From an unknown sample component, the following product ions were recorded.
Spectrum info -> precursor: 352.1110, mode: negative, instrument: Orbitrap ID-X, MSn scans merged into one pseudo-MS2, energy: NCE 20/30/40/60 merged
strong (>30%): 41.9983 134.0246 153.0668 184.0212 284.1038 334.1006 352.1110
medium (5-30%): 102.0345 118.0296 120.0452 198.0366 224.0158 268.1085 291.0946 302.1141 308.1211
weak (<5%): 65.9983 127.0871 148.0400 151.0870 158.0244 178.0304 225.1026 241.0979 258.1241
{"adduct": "[M-H]-", "precursor_ion": "C16H16F2N3O4-", "formula": "C16H17F2N3O4", "rdbe": "9", "groups": "amide; lactam; benzene ring", "smiles": "c1ccc2c(c1)N(CC(=O)NC1(C(N)=O)CCCC1)C(=O)C(F)(F)O2"}
